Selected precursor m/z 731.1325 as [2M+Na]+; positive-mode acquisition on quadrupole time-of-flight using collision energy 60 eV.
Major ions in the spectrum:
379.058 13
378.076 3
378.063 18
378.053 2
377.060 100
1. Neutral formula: C15H18N2O4S2
